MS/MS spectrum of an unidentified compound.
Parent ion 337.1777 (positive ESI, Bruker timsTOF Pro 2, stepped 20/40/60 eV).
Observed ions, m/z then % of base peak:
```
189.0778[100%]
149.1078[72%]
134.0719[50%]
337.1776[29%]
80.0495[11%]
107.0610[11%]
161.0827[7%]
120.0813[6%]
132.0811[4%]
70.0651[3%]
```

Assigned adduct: [M+H]+. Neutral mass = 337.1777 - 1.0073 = 336.1704 Da.
Filtering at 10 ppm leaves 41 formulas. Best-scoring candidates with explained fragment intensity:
C18H20N6O +1.7 ppm, 100%
C15H21FN6O2 -1.7 ppm, 100%
C16H25N4O2P -3.2 ppm, 100%
C17H25ClN4O -3.8 ppm, 100%
Tie-break: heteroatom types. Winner C18H20N6O (+1.7 ppm, RDBE 12); runner-up C15H21FN6O2 needs more element kinds.
Key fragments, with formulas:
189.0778 C9H9N4O+, loss of C9H12N2
161.0827 C8H9N4+, loss of C10H12N2O
149.1078 C9H13N2+, loss of C9H8N4O
107.0610 C6H7N2+, loss of C12H14N4O
80.0495 C5H6N+, loss of C13H15N5O
Best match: Cc1cc(C)n2nc(CC(=O)N3CCCC3c3ccccn3)nc2n1 [C18H20N6O]
